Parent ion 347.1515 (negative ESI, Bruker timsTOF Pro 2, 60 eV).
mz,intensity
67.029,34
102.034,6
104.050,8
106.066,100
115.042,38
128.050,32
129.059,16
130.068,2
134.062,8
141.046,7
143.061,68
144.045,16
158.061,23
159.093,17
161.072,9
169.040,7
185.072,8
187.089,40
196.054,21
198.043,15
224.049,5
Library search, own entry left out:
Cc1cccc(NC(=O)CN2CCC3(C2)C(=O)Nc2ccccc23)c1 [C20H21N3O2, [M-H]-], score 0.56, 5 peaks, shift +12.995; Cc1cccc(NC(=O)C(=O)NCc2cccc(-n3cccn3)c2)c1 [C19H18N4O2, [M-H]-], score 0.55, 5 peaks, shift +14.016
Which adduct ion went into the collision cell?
[M-H]-
Neutral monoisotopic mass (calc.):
348.1586
Molecular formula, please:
C20H20N4O2
Annotate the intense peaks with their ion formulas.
187.089 C11H11N2O-, 143.061 C9H7N2-, 115.042 C8H5N-, 106.066 C7H8N-, 67.029 C3H3N2-
Name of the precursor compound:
2-{N-methyl-1-[3-(1H-pyrazol-1-yl)phenyl]formamido}-N-(4-methylphenyl)acetamide
What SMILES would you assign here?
Cc1ccc(NC(=O)CN(C)C(=O)c2cccc(-n3cccn3)c2)cc1
